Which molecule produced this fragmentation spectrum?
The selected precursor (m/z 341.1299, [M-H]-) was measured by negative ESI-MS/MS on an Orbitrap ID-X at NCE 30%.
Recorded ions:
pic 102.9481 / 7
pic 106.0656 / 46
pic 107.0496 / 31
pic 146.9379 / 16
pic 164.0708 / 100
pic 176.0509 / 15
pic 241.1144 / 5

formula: C19H19FN2O3
rdbe: 11
smiles: O(CC(=O)NC1CC(=O)N(c2ccc(F)cc2)C1)c1ccccc1C
